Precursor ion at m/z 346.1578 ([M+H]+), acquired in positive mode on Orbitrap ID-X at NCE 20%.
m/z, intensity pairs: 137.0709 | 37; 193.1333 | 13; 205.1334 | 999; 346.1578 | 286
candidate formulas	C10H27N5O4S2 (+0.2 ppm), C18H23N3O2S (-1.7 ppm), C11H20FN9OS (+2.8 ppm), C19H24NO3P (+3.3 ppm), C9H22F2N7O3P (+4.5 ppm); 30 CHNOPSFCl formulas within 5 ppm
formula	C18H23N3O2S
fragments	205.1334 C12H17N2O+; 137.0709 C7H9N2O+
smiles	O=C(NCc1nn(C2CCCC2)c2c1COCC2)c1cc(C)cs1
